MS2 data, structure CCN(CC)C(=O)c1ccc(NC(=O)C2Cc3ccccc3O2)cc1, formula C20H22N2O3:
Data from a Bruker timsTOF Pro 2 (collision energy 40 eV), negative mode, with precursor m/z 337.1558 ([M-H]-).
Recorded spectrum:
91.0424;5
92.0503;7
119.0380;23
119.0501;16
147.0569;13
162.0806;43
191.1190;100
